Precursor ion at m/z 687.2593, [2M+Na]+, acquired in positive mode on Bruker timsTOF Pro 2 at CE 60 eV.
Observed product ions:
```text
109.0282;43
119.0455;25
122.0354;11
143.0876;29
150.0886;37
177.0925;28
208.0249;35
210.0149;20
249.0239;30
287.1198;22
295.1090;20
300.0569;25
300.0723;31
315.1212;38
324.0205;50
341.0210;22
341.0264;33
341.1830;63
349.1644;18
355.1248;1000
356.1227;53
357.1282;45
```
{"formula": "C15H19F3N2O3", "smiles": "COc1ccc(C(NC(=O)NCC2CCCO2)C(F)(F)F)cc1"}
